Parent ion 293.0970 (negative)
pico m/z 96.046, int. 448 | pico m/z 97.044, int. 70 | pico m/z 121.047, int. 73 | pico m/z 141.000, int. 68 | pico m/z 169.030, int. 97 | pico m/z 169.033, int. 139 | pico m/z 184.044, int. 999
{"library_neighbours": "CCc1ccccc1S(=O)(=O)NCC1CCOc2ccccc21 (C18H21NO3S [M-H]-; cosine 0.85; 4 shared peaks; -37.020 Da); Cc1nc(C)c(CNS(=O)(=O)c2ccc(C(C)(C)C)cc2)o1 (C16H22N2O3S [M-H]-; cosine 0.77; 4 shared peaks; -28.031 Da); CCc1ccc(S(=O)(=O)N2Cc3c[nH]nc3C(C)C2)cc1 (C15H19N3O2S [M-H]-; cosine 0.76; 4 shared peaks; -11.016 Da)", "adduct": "[M-H]-", "neutral_mass": "294.1038", "formula": "C14H18N2O3S", "smiles": "CCc1ccccc1S(=O)(=O)NCc1oc(C)nc1C", "name": "N-[(2,4-dimethyl-1,3-oxazol-5-yl)methyl]-2-ethylbenzene-1-sulfonamide", "instrument": "Bruker timsTOF Pro 2", "collision_energy": "40 eV", "ccs": "166.9"}
